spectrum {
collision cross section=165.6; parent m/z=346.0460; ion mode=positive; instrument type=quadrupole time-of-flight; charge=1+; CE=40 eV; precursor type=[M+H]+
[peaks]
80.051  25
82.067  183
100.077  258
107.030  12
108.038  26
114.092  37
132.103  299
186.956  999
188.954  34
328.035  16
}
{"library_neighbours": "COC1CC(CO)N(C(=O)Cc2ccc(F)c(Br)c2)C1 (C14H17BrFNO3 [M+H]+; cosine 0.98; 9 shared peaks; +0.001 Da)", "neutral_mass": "345.0376", "formula": "C14H17BrFNO3", "groups": "amide; alcohol; methoxy; benzene ring; pyrrolidine; aryl fluoride; aryl bromide", "smiles": "COC1CC(CO)N(C(=O)Cc2cc(F)ccc2Br)C1"}
